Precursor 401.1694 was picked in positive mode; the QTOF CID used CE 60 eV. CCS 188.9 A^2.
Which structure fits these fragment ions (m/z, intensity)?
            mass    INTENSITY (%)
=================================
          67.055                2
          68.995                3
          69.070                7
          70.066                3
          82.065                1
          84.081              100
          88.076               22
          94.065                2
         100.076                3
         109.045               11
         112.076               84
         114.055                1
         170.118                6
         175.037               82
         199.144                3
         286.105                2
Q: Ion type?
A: [M+H]+
Q: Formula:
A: C19H23F3N2O4
Q: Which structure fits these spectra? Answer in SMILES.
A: O1CCN(C(=O)C2CCCN(C(=O)Cc3ccc(OC(F)(F)F)cc3)C2)CC1
